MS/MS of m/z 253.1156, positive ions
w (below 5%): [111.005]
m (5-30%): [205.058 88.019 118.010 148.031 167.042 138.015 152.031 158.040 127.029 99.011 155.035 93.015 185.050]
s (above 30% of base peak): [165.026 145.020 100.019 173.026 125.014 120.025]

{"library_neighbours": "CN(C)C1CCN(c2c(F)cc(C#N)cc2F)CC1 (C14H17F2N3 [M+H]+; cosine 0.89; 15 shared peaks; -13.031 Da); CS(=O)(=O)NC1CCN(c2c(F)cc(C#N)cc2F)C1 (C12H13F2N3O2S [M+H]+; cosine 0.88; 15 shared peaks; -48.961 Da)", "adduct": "[M+H]+", "formula": "C13H14F2N2O", "fragments": "205.058 C11H7F2N2+; 167.042 C8H5F2N2+; 165.026 C8H3F2N2+; 158.040 C10H5FN+; 152.031 C8H4F2N+; 138.015 C7H2F2N+; 120.025 C7H3FN+; 100.019 C7H2N+", "smiles": "CC(O)C1CCN(c2c(F)cc(C#N)cc2F)C1", "name": "3,5-difluoro-4-[3-(1-hydroxyethyl)pyrrolidin-1-yl]benzonitrile", "instrument": "Bruker timsTOF Pro 2", "collision_energy": "60 eV"}
